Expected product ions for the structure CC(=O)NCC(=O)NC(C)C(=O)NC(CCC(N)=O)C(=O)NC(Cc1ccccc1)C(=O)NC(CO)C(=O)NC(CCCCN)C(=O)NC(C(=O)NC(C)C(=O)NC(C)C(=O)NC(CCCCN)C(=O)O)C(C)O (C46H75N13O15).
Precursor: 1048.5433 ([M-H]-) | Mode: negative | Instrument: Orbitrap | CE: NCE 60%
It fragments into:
<mz>73.0404 126.0669 127.0505 144.0774 145.0977 172.1452 201.1351 243.1817</mz>
<int>0.281 0.272 0.315 0.369 1.000 0.498 0.321 0.668</int>
<label>"" "" "" "" "C6H13N2O2-" "C8H18N3O-" "" "C11H23N4O2-"</label>
